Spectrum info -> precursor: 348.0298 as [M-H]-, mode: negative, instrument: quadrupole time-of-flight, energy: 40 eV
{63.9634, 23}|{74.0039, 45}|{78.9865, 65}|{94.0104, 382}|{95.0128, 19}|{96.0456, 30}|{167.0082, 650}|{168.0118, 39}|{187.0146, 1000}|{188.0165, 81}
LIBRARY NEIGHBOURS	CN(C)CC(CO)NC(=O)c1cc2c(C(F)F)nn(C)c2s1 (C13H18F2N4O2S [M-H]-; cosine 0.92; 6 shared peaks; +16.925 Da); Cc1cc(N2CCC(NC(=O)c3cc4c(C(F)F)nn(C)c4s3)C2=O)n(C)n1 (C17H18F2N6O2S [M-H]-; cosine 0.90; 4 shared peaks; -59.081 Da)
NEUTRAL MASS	349.0366
FORMULA	C12H13F2N3O3S2
GROUPS	amide, sulfone, thiophene, pyrazole
SMILES	Cn1nc(C(F)F)c2cc(C(=O)NC3CCS(=O)(=O)C3)sc21
NAME	3-(difluoromethyl)-N-(1,1-dioxo-1lambda6-thiolan-3-yl)-1-methyl-1H-thieno[2,3-c]pyrazole-5-carboxamide
